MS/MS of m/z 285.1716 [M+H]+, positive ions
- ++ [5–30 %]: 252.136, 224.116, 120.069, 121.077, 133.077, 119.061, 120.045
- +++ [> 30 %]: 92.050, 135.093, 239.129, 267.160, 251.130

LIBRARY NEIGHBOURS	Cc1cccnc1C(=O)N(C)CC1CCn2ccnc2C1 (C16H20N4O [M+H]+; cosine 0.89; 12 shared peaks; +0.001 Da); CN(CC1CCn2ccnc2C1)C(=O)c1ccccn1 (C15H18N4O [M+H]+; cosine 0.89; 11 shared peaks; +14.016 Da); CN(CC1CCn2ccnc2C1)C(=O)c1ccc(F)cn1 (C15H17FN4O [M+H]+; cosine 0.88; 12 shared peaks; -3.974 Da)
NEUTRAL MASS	284.1637
FORMULA	C16H20N4O
PRECURSOR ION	C16H21N4O+
SMILES	Cc1cccc(C(=O)N(C)CC2CCn3ccnc3C2)n1
INSTRUMENT	Bruker timsTOF Pro 2
COLLISION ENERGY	40 eV
CCS	163.2
